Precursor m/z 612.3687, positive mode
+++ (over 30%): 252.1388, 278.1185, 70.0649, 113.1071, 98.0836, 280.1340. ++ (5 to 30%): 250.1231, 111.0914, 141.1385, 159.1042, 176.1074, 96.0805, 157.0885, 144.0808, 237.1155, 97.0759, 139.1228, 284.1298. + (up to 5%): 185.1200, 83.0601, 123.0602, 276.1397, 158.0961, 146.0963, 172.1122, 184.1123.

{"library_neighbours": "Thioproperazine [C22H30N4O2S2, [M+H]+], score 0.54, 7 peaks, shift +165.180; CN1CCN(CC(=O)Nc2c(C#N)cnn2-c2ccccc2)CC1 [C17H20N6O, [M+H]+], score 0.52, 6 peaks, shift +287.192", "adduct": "[M+H]+", "formula": "C37H46FN5O2", "fragments": "280.1340 C18H18NO2+; 252.1388 C17H18NO+; 113.1071 C6H13N2+; 98.0836 C5H10N2+; 70.0649 C4H8N+", "groups": "amide; tertiary amine; benzene ring; indole; piperazine; aryl fluoride", "smiles": "c1cc(F)ccc1CCN1CCN(C(=O)c2cccc(Oc3ccc4c(c3)c(C)c(C)n4CCCN3CCN(C)CC3)c2)CC1", "instrument": "Orbitrap ID-X", "collision_energy": "NCE 60%"}
